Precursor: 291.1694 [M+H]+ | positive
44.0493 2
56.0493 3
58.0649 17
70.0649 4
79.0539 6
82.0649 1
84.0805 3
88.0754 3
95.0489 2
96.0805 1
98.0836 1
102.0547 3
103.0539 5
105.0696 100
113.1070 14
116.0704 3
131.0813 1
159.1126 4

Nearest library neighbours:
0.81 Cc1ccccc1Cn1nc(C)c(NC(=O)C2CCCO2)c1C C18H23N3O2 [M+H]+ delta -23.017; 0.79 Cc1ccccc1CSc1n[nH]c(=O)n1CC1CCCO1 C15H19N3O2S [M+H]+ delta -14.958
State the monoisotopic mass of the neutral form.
290.1630
Molecular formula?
C16H22N2O3
Fragmentation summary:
113.1070 C6H13N2+; 105.0696 C8H9+; 58.0649 C3H8N+
RDB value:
7
Elucidated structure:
CC(C(=O)N1CCCN(CC(=O)O)CC1)c1ccccc1
Which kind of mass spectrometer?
Orbitrap ID-X
Collision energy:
NCE 60%
